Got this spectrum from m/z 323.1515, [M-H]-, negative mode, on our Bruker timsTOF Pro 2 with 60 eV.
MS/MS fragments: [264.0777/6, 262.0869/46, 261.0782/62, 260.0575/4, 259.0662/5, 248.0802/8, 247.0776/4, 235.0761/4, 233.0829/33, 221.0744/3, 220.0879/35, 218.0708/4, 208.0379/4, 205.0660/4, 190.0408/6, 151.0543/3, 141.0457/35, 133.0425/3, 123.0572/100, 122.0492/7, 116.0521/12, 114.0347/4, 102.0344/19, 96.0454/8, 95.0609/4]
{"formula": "C18H20N4O2", "groups": "amide, nitrile, benzene ring", "smiles": "CCCN(Cc1ccc(C#N)cc1)C(=O)c1nc(C)c(C)[nH]c1=O"}
